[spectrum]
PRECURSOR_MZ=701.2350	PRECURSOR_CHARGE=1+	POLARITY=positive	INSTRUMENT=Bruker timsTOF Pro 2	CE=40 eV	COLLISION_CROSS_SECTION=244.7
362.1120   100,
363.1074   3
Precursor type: [2M+Na]+. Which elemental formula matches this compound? C18H17N3O4.
